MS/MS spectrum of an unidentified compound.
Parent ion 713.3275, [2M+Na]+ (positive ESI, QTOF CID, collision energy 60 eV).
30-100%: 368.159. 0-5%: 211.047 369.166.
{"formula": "C18H23N3O4", "groups": "amide, methoxy, pyridine, morpholine, pyrimidine", "smiles": "COCC1CN(C(=O)c2cnc3ccc(C)cn3c2=O)CC(C)(C)O1"}
